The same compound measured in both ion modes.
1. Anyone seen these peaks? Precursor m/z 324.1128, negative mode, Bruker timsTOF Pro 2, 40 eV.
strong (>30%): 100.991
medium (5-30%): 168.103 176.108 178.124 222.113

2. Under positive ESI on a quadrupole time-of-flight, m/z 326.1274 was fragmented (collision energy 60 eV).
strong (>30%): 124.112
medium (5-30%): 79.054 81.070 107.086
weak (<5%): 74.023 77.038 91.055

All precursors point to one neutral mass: 325.1201 from 324.1128 as [M-H]-, 325.1201 from 326.1274 as [M+H]+.
{"formula": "C15H20ClN3O3", "fragments": "from the [M-H]- precursor, 222.113 C12H16NO3-; 178.124 C11H16NO-; 176.108 C11H14NO-; 168.103 C9H14NO2-; 100.991 C3H2ClN2-", "smiles": "O=C(O)C1CC2CCCCC2N1C(=O)CCn1cc(Cl)cn1"}
